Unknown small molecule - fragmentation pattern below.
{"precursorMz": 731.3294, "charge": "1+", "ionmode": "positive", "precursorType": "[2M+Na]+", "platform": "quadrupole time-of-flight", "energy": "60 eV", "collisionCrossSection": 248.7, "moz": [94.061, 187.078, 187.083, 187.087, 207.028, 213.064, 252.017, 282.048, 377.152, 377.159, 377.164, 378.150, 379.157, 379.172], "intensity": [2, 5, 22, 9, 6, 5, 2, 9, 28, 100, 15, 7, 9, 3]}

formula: C19H22N4O3
smiles: CNC(=O)c1ccc(CNC(=O)NCc2ccc(C(=O)NC)cc2)cc1
